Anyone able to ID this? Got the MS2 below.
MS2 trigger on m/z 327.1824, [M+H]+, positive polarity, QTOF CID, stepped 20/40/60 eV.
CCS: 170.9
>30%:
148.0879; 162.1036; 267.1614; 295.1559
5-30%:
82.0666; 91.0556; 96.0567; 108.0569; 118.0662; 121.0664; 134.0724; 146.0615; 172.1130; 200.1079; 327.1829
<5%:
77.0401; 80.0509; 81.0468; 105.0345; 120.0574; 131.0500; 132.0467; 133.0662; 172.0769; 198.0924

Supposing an [M+H]+ ion, M works out to 327.1824 - 1.0073 = 326.1751 Da.
Candidates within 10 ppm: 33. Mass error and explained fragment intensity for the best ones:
C15H23FN4O3 -0.9 ppm, 92%
C16H27N2O3P -2.5 ppm, 92%
C18H22N4O2 +2.6 ppm, 99%
C11H19FN10O +7.3 ppm, 99%
Rather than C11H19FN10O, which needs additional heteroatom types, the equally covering C18H22N4O2 is selected (+2.6 ppm, RDBE 10).
Fragment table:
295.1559 C17H19N4O+, loss of methanol (CH4O)
267.1614 C16H19N4+, loss of C2H4O2
200.1079 C13H14NO+, loss of C5H9N3O
162.1036 C9H12N3+, loss of C9H11NO2
148.0879 C8H10N3+, loss of C10H13NO2
91.0556 C7H7+, loss of C11H16N4O2; benzyl/tropylium
82.0666 C5H8N+, loss of C13H15N3O2
It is 2-methoxy-2-phenyl-1-{4-[(pyridazin-3-yl)amino]piperidin-1-yl}ethan-1-one, C18H22N4O2; SMILES string COC(C(=O)N1CCC(Nc2cccnn2)CC1)c1ccccc1.
